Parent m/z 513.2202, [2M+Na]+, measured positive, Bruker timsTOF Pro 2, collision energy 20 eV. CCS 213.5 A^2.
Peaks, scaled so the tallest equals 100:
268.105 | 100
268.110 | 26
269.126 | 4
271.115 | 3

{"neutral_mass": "245.1164", "formula": "C13H15N3O2"}
